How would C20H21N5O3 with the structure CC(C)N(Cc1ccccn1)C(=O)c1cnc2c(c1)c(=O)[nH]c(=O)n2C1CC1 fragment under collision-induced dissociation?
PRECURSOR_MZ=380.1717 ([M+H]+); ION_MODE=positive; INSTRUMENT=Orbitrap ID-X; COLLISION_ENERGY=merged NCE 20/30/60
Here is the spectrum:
Strong [above 30% of base peak]: 230.0562 [C11H8N3O3+],380.1716 [C20H22N5O3+]
Medium [5-30%]: 110.0600,131.0603 [C8H7N2+],147.0189 [C7H3N2O2+],159.0553 [C9H7N2O+],187.0503 [C10H7N2O2+],190.0248 [C8H4N3O3+],338.1249 [C17H16N5O3+]
Weak [below 5%]: 104.0494,107.0603 [C6H7N2+],149.1073 [C9H13N2+],320.1142 [C17H14N5O2+]
